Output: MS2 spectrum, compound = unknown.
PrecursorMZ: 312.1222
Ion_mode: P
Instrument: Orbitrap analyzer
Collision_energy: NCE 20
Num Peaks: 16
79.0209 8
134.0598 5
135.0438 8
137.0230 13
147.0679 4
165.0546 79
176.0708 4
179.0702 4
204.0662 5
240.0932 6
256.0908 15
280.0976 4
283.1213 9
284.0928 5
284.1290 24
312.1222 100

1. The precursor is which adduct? [M+H]+
2. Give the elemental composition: C18H17NO4
3. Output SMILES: c1(OCC)ccc(-c2oncc2-c2ccc(OC)cc2)c(O)c1
